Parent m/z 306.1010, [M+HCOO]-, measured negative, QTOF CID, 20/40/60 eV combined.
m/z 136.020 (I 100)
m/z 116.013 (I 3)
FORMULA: C12H12FN5O
FRAGMENTS: 136.020 C7H3FNO-; 116.013 C7H2NO-
SMILES: O(Cc1nnnn1CCC)c1ccc(C#N)c(F)c1
NAME: 2-fluoro-4-[(1-propyl-1H-1,2,3,4-tetrazol-5-yl)methoxy]benzonitrile
